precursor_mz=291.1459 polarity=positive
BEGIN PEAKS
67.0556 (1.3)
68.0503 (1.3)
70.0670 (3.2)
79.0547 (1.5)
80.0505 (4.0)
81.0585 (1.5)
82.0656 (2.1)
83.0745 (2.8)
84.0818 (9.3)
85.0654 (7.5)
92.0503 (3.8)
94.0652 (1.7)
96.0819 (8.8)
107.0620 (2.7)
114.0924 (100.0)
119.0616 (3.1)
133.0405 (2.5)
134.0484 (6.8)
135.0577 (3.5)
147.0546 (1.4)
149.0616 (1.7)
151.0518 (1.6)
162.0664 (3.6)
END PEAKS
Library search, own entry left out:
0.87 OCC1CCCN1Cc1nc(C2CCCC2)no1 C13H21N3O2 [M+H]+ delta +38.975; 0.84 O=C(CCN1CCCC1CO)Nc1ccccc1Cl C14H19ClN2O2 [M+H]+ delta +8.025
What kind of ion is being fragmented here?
[M+H]+
Based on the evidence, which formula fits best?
C14H18N4O3
Formula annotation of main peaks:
134.0484 C7H6N2O+, 114.0924 C6H12NO+, 96.0819 C6H10N+, 85.0654 C5H9O+, 84.0818 C5H10N+
Key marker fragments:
70.0670 = pyrrolinium (proline/pyrrolidine immonium)
What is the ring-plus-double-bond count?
8
Structure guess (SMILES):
N1(CC(=O)Nc2ccc3[nH]c(=O)[nH]c3c2)CCCC1CO
Which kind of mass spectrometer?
Bruker timsTOF Pro 2
Collision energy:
60 eV
CCS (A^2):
176.2
